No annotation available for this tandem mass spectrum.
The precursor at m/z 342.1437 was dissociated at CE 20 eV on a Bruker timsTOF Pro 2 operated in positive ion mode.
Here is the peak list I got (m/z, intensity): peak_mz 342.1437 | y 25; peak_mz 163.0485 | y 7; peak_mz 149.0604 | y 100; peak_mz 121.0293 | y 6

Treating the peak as [M+H]+ leaves a neutral of 342.1437 - 1.0073 = 341.1364 Da.
Accurate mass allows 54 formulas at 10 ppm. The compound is C16H18F3N3O2 (+3.8 ppm, 8 rings plus double bonds).
Product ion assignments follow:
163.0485 C6H6F3N2+, loss of C10H13NO2
149.0604 C9H9O2+, loss of C7H10F3N3
121.0293 C7H5O2+, loss of C9H14F3N3
Bond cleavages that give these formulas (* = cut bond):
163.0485 *Cc1nccn1CC(F)(F)F
149.0604 *C(=O)c1ccc(OCC)cc1
121.0293 *Oc1ccc(C(*)=O)cc1
Spectrum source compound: CCOc1ccc(C(=O)N(C)Cc2nccn2CC(F)(F)F)cc1, C16H18F3N3O2.
